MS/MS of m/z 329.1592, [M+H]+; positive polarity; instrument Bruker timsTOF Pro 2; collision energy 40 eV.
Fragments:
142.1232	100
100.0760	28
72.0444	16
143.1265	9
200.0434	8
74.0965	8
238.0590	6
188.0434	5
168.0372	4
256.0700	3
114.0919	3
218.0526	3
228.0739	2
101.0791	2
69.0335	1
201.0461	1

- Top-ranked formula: C15H19F3N4O
- Enter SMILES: O=C(CCCNc1nc(C(F)(F)F)ccc1C#N)N(CC)CC
